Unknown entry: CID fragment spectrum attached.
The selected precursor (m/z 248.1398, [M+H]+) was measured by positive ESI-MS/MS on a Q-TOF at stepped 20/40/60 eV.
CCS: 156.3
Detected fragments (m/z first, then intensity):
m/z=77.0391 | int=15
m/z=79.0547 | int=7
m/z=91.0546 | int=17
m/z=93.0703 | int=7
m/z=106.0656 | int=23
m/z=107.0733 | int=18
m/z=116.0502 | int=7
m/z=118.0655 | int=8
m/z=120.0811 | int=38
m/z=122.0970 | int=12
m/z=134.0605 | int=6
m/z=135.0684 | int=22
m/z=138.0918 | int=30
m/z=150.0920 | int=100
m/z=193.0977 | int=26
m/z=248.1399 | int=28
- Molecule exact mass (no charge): 247.1321
- Annotated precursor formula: C13H18N3O2+
- Fragment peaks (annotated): 193.0977 C10H13N2O2+, 150.0920 C9H12NO+, 138.0918 C8H12NO+, 120.0811 C8H10N+, 106.0656 C7H8N+
- Identify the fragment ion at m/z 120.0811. C8H10N+
- Name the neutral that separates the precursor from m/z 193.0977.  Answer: C3H5N
- Anyone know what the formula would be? C13H17N3O2
- Unsaturation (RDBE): 7
- Which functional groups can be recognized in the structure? methoxy; urea; pyridine; alkyne
- SMILES: C#CCNC(=O)NCc1c(C)cc(C)nc1OC
